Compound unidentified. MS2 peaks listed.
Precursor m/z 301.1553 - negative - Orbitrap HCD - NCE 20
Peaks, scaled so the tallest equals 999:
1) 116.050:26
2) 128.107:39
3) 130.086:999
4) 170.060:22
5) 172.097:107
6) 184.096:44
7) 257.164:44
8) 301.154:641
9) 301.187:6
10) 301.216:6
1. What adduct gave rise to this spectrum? [M-H]-
2. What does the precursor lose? CO2 (carbon dioxide) to 257.164
3. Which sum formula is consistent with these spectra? C17H22N2O3
4. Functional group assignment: carboxylic acid, amide, benzene ring, indole
5. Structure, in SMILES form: CCCCC(NC(=O)CCc1c[nH]c2ccccc12)C(=O)O
